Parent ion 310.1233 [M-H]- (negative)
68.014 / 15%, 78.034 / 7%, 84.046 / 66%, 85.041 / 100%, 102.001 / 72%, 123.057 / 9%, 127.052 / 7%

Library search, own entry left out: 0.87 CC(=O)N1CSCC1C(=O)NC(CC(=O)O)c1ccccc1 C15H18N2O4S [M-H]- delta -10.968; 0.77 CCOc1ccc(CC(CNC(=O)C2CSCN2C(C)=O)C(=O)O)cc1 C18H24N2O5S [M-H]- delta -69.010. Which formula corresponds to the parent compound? C14H21N3O3S. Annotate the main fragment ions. 102.001 C3H4NOS-; 85.041 C3H5N2O-; 84.046 C4H6NO-. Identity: 3-acetyl-N-[2-(3,5-dimethyl-1,2-oxazol-4-yl)propan-2-yl]-1,3-thiazolidine-4-carboxamide. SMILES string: CC(=O)N1CSCC1C(=O)NC(C)(C)c1c(C)noc1C. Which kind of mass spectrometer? Bruker timsTOF Pro 2. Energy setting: 60 eV. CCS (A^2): 169.3.
